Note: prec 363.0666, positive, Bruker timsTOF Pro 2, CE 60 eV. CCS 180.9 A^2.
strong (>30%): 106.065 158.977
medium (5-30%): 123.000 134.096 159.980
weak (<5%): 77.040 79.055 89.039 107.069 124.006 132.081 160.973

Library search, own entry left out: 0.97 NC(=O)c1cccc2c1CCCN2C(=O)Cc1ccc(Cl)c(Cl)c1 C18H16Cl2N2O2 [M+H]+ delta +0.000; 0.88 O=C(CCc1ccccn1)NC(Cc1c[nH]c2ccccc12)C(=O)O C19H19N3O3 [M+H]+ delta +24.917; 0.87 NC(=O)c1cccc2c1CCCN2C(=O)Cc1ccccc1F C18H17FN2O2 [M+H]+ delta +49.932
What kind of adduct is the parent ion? [M+H]+
Formula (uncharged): C18H16Cl2N2O2
Major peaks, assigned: 158.977 C7H5Cl2+; 134.096 C9H12N+; 132.081 C9H10N+; 123.000 C7H4Cl+; 106.065 C7H8N+
Telltale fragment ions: 77.040 = phenyl
Assigned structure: NC(=O)c1cccc2c1CCCN2C(=O)Cc1ccc(Cl)cc1Cl
Record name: 1-[2-(2,4-dichlorophenyl)acetyl]-1,2,3,4-tetrahydroquinoline-5-carboxamide
